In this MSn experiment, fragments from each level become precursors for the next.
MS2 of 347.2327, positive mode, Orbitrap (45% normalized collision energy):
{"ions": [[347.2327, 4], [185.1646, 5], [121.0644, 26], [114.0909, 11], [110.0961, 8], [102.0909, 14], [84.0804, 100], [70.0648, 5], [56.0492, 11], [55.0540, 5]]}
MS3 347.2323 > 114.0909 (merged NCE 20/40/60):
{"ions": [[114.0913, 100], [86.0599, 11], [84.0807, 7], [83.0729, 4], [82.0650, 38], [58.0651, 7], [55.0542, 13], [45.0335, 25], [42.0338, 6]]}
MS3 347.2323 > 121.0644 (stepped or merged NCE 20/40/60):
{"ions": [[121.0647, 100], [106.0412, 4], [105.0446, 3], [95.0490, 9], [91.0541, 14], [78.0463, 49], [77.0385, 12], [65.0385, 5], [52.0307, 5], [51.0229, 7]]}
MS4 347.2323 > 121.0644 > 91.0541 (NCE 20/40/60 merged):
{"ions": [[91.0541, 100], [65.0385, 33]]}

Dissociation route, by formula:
C20H31N2O3+ -(C14H19NO2)-> C6H12NO+
C20H31N2O3+ -(C12H22N2O2)-> C8H9O+ -(CH2O)-> C7H7+
1. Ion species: [M+H]+
2. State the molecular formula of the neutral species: C20H30N2O3
3. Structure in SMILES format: COc1ccc(CCC(=O)N2CCC(N3CCC(OC)C3)CC2)cc1
4. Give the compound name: 3-(4-methoxyphenyl)-1-[4-(3-methoxypyrrolidin-1-yl)piperidin-1-yl]propan-1-one
